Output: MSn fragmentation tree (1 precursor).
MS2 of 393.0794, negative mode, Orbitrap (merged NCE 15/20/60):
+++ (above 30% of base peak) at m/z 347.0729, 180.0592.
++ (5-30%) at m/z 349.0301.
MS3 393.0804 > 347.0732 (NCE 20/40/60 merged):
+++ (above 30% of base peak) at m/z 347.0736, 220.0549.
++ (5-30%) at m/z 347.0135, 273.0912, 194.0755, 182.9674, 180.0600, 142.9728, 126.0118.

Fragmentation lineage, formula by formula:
C17H18ClN4O3S- -(CH2O2)-> C16H16ClN4OS-
Adduct	[M+HCOO]-
Formula	C16H17ClN4OS
Smiles	O=C(CSc1ccc(N2CCCC2)nn1)Nc1ccc(Cl)cc1
Name	N~1~-(4-CHLOROPHENYL)-2-{[6-(1-PYRROLIDINYL)-3-PYRIDAZINYL]SULFANYL}ACETAMIDE
